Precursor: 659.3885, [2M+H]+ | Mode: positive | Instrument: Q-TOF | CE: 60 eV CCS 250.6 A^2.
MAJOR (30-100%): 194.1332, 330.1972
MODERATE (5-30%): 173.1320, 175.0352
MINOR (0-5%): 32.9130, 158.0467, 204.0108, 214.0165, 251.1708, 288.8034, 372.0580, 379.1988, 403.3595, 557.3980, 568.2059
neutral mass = 329.1903
formula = C19H24FN3O
fragments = 330.1972 C19H25FN3O+, 194.1332 C12H17FN+
groups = amide; benzene ring; piperidine; pyrazole; aryl fluoride
smiles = Cn1cc(CCC(=O)N2CCC(Cc3cccc(F)c3)CC2)cn1
name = 1-{4-[(3-fluorophenyl)methyl]piperidin-1-yl}-3-(1-methyl-1H-pyrazol-4-yl)propan-1-one
